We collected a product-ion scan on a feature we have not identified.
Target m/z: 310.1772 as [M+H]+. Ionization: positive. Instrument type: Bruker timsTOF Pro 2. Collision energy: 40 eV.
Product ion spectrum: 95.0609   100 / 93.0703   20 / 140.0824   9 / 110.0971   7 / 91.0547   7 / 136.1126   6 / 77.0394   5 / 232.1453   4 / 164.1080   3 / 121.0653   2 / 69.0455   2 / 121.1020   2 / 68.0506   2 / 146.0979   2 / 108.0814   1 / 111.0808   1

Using [M+H]+, the arithmetic 310.1772 - 1.0073 gives 309.1699 Da for M.
formula_candidates=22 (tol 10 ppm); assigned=C15H23N3O4; error=+3.5 ppm; rdbe=6
Assign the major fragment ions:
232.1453 C13H18N3O+, loss of C2H6O3
140.0824 C6H10N3O+, loss of C9H14O3
110.0971 C7H12N+, loss of C8H12N2O4
95.0609 C5H7N2+, loss of C10H17NO4
93.0703 C7H9+, loss of C8H15N3O4
91.0547 C7H7+, loss of C8H17N3O4
77.0394 C6H5+, loss of C9H19N3O4
Product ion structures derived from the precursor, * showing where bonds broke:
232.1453 *C1CCCC(C(*)NC(=O)C(C)n2cccn2)C1
140.0824 *NC(=O)C(C)n1cccn1
95.0609 *C(C)n1cccn1
So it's COC1CCCC(C(NC(=O)C(C)n2cccn2)C(=O)O)C1, which fits C15H23N3O4.
This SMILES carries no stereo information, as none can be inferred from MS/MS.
